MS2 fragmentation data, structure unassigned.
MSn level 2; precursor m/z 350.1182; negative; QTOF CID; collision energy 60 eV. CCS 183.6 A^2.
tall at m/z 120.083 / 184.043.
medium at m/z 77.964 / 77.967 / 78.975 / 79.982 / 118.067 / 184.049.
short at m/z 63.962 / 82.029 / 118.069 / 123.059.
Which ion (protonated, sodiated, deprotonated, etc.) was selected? [M-H]-
What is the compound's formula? C16H21N3O4S
Annotated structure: Cc1noc(C2OCCC2CNS(=O)(=O)c2ccc(C)c(C)c2)n1
